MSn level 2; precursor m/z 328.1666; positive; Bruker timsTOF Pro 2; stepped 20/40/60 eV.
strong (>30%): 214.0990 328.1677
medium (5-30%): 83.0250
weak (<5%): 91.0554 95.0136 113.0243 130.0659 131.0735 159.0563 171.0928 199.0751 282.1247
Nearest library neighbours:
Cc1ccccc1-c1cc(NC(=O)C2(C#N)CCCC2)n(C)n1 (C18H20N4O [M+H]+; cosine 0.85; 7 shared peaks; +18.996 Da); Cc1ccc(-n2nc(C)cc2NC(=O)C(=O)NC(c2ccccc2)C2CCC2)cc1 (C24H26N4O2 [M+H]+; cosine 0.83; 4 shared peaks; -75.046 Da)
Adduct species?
[M+H]+
Candidate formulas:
C12H27Cl2N5O (+0.2 ppm), C18H21N3O3 (+3.2 ppm), C18H21F4N (-5.2 ppm); 35 CHNOPSFCl formulas within 10 ppm
Deduce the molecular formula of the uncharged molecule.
C18H21N3O3
What's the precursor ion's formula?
C18H22N3O3+
What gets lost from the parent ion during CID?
C2H6O (ethanol) to 282.1247
Key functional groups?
ester, amide, benzene ring, pyrazole
Identify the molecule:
ethyl 1-{[1-methyl-3-(2-methylphenyl)-1H-pyrazol-5-yl]carbamoyl}cyclopropane-1-carboxylate
Inferred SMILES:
CCOC(=O)C1(C(=O)Nc2cc(-c3ccccc3C)nn2C)CC1
